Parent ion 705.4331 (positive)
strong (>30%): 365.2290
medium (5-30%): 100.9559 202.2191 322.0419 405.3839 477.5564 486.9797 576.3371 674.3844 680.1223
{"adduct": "[2M+Na]+", "formula": "C19H27N5O", "instrument": "Bruker timsTOF Pro 2", "collision_energy": "60 eV", "ccs": "272.4"}
